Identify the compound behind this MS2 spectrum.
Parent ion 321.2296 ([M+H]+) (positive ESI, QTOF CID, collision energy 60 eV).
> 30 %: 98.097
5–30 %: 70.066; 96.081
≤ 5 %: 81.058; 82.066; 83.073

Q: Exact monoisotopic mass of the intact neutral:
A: 320.2212
Q: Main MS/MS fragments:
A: 98.097 C6H12N+; 96.081 C6H10N+; 70.066 C4H8N+
Q: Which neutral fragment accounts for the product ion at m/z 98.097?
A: C11H17N3O2
Q: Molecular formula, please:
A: C17H28N4O2
Q: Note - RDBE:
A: 6
Q: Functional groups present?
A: amide; tertiary amine; piperidine; piperazine
Q: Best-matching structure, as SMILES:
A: CC(C)c1cc(C(=O)N2CCN(C3CCCN(C)C3)CC2)no1
Q: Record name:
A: 1-(1-methylpiperidin-3-yl)-4-[5-(propan-2-yl)-1,2-oxazole-3-carbonyl]piperazine
